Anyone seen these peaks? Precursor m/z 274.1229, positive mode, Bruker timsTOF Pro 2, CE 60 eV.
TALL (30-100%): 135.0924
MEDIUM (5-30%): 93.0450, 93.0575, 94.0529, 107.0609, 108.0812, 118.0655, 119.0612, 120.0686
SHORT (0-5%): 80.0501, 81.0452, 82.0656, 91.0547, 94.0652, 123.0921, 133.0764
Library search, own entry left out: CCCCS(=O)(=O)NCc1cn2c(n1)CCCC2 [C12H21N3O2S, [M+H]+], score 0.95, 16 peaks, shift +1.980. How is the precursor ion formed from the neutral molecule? [M+H]+. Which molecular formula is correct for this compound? C11H19N3O3S. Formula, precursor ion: C11H20N3O3S+. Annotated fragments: 135.0924 C8H11N2+; 120.0686 C7H8N2+; 107.0609 C6H7N2+; 94.0529 C5H6N2+; 93.0575 C6H7N+. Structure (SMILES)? c1c(CNS(=O)(=O)CCOC)nc2n1CCCC2. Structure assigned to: N-({5H,6H,7H,8H-imidazo[1,2-a]pyridin-2-yl}methyl)-2-methoxyethane-1-sulfonamide.
